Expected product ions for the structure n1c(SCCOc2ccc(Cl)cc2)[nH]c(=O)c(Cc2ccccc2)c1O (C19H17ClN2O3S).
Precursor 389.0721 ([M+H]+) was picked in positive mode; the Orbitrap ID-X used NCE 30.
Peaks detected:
#mass	relative abundance	Annotation
91.0541	13	C7H7+
115.0323	8	C4H7N2S+
127.0308	4	C7H8Cl+
155.0257	14	C8H8ClO+
183.0222	100	C7H7N2O2S+
261.0690	8	C13H13N2O2S+
311.0250	29	C13H12ClN2O3S+
389.0716	9	C19H18ClN2O3S+
